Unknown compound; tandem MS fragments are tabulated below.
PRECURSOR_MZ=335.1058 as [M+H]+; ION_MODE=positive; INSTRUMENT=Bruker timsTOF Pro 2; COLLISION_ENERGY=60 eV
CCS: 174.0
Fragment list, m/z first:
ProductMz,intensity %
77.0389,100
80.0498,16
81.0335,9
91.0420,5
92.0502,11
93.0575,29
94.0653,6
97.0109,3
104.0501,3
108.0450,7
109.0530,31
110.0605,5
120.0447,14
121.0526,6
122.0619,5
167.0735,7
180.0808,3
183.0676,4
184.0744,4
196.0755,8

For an [M+H]+ ion, the uncharged species has mass 335.1058 - 1.0073 = 334.0985 Da.
Against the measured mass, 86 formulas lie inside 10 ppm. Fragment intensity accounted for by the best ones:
C16H18N2O4S -0.6 ppm, 100%
C14H12F2N6O2 -1.4 ppm, 100%
C10H19N6O3PS +2.5 ppm, 100%
C9H18N8O2S2 -2.7 ppm, 100%
Fragments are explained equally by C16H18N2O4S and C14H12F2N6O2; identified formula C16H18N2O4S (-0.6 ppm, RDBE 9).
How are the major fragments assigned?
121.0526 C7H7NO+, loss of C9H12NO3S
120.0447 C7H6NO+, loss of C9H13NO3S
109.0530 C6H7NO+, loss of C10H12NO3S
108.0450 C6H6NO+, loss of C10H13NO3S
94.0653 C6H8N+, loss of C10H11NO4S
93.0575 C6H7N+, loss of C10H12NO4S
92.0502 C6H6N+, loss of C10H13NO4S
80.0498 C5H6N+, loss of C11H13NO4S
77.0389 C6H5+, loss of C10H14N2O4S; phenyl
Verdict: CCNC(=O)COc1cccc(NS(=O)(=O)c2ccccc2)c1 (formula C16H18N2O4S).
